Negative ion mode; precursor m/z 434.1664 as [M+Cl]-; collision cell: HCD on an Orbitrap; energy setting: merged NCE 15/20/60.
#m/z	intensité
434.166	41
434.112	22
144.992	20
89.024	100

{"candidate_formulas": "C15H32ClFN5O2P (+1.0 ppm), C20H31FNO4P (-1.2 ppm), C22H26FN3O3 (+3.0 ppm), C14H27F6N3O3 (+3.4 ppm); 40 CHNOPSFCl formulas within 5 ppm", "formula": "C22H26FN3O3", "smiles": "COc1cccc(CNC(=O)N2CCC(C(=O)NCc3ccc(F)cc3)CC2)c1"}
